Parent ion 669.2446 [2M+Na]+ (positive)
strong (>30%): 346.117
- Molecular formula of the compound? C18H17N3O3
- Which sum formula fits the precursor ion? C36H34N6NaO6+
- Major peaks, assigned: 346.117 C18H17N3NaO3+
- Which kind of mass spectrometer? Bruker timsTOF Pro 2
- CE: 20 eV
- Collision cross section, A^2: 241.4
